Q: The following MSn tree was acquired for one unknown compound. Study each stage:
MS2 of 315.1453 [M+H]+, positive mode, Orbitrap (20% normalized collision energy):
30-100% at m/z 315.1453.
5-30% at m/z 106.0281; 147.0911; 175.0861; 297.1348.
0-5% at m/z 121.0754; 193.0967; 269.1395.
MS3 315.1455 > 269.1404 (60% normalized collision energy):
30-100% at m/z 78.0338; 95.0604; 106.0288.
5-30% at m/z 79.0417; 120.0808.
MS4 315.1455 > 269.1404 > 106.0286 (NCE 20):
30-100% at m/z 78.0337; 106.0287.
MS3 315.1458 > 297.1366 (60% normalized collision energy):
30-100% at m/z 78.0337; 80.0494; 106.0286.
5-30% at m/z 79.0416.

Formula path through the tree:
C16H19N4O3+ -(CH2O2)-> C15H17N4O+ -(C9H13N3)-> C6H4NO+
C16H19N4O3+ -(H2O)-> C16H17N4O2+
What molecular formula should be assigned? C16H18N4O3. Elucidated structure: Cn1cc(C2CC(C(=O)O)CN(C(=O)c3ccncc3)C2)cn1.
